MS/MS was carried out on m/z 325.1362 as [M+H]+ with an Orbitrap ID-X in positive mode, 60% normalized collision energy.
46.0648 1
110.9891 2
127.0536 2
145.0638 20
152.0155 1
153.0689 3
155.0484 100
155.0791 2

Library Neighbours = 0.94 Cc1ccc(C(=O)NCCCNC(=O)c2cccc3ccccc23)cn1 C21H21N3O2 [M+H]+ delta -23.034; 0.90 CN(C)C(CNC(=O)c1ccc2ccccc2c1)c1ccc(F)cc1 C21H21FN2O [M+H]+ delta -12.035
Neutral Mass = 324.1296
Formula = C19H20N2OS
Fragments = 155.0484 C11H7O+
Smiles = CN(C)C(CNC(=O)c1cccc2ccccc12)c1cccs1
